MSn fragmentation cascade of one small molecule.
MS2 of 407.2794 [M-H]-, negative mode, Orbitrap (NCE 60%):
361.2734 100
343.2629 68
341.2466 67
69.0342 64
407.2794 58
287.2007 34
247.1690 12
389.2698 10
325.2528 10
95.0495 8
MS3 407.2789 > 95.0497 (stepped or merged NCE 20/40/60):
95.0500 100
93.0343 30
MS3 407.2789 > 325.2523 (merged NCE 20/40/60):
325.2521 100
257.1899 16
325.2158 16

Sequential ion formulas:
C24H39O5- -(C18H32O4)-> C6H7O-
C24H39O5- -(CH6O4)-> C23H33O-
{"formula": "C24H40O5", "class": "Bile acids, alcohols and derivatives", "smiles": "CC(CCC(=O)O)C1CCC2C3C(O)CC4CC(O)CCC4(C)C3CC(O)C12C", "reported_from": "Homo sapiens, Caenorhabditis elegans"}
